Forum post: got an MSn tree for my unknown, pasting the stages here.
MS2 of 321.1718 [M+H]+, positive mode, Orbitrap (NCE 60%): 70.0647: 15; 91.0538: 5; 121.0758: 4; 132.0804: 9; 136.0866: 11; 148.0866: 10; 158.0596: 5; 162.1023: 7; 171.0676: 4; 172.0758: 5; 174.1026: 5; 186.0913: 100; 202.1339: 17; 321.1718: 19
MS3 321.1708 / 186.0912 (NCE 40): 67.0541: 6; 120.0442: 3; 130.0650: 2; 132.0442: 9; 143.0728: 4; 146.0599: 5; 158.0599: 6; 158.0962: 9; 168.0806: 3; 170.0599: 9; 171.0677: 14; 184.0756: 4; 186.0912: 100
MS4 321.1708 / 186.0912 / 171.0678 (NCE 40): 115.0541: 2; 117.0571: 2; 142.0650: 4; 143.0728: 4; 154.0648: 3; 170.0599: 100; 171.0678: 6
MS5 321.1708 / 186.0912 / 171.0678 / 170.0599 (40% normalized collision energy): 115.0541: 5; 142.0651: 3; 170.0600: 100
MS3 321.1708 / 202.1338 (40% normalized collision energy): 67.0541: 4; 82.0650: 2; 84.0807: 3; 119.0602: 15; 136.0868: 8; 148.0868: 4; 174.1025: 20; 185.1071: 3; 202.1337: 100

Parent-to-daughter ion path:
C19H21N4O+, minus C7H9N3 gives C12H12NO+, minus CH3 gives C11H9NO+, minus H gives C11H8NO+
C19H21N4O+, minus C7H5NO gives C12H16N3+
Based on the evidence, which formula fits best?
C19H20N4O
Compound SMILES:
C1Cc2ncnc(N3CCCC(c4nc5ccccc5o4)C3)c2C1
